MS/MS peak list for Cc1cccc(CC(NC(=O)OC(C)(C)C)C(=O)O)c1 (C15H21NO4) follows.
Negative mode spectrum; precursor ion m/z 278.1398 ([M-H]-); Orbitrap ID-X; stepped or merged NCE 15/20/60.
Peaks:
strong (>30%): 204.0664 [C11H10NO3-]
medium (5-30%): 41.9980 [CNO-] 105.0704 [C8H9-] 117.0703 [C9H9-] 161.0604 [C10H9O2-]
